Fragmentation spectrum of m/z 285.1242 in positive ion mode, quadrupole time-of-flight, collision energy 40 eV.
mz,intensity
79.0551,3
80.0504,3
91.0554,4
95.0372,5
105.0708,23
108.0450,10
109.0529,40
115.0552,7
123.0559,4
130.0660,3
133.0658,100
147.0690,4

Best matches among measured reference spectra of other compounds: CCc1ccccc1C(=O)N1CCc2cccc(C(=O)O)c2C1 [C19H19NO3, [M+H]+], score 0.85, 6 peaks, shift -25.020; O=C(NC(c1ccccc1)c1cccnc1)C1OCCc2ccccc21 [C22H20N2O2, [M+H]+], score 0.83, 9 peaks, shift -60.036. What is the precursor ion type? [M+H]+. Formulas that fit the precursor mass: C13H23ClF2S (-2.8 ppm), C14H21O4P (-2.9 ppm), C16H16N2O3 (+2.9 ppm), C11H22FO5P (-6.9 ppm); 31 CHNOPSFCl formulas within 10 ppm. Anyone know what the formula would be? C16H16N2O3. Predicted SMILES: O=C(NCc1cncc(O)c1)C1OCCc2ccccc21.
